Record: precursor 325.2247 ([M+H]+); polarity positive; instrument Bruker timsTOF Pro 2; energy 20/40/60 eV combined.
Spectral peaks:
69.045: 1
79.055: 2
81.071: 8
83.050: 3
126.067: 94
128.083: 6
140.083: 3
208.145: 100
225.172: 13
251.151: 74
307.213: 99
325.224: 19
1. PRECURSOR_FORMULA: C16H29N4O3+
2. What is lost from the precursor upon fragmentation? H2O (water) to 307.213
3. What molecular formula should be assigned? C16H28N4O3
4. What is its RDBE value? 5
5. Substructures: amide; alcohol
6. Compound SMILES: Cn1nc(CC2CCCCC2NC(=O)CC(C)(C)O)n(C)c1=O
